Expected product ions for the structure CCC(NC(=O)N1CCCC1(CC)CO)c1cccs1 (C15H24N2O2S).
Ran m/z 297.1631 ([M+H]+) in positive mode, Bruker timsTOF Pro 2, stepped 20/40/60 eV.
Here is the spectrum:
strong (>30%): 97.0111 [C5H5S+] 125.0423 [C7H9S+] 130.1229 [C7H16NO+]
medium (5-30%): 91.0547 [C7H7+] 95.0861 [C7H11+] 112.1126 [C7H14N+] 113.0964 [C7H13O+] 155.1184 [C8H15N2O+] 156.1027 [C8H14NO2+] 173.1288 [C8H17N2O2+] 297.1634 [C15H25N2O2S+]
weak (<5%): 213.1601 [C11H21N2O2+]
Collision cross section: 170.7
